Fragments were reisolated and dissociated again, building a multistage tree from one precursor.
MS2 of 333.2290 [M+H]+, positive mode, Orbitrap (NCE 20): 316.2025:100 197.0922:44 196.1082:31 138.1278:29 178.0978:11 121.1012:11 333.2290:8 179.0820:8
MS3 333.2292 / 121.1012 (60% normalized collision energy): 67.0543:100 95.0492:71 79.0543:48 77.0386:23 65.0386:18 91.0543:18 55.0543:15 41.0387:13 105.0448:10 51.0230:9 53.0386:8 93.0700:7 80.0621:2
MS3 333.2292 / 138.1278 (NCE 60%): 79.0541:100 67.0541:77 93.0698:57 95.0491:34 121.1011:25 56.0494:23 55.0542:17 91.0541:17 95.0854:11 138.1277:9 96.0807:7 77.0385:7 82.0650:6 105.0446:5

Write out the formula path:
C18H29N4O2+, minus C9H16N4O2 gives C9H13+
C18H29N4O2+, minus C9H13N3O2 gives C9H16N+
Formula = C18H28N4O2
Smiles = Cc1nc(C(C)C)[nH]c(=O)c1C(=O)NC1C2CCCC1CC(N)C2
